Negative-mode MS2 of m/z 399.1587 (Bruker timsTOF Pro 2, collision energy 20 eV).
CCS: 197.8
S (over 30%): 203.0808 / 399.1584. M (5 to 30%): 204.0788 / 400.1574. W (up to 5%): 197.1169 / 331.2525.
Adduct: [M-H]-
Neutral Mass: 400.1666
Candidate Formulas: C21H25ClN4O2 (-1.6 ppm), C22H28N2OS2 (+4.2 ppm), C17H31Cl2FN2O3 (-9.0 ppm); 123 CHNOPSFCl formulas within 10 ppm
Formula: C21H25ClN4O2
Precursor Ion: C21H24ClN4O2-
Fragments: 203.0808 C11H11N2O2-
Smiles: c1(N2CCN(C(=O)NC(C)c3cccc(NC(C)=O)c3)CC2)cccc(Cl)c1
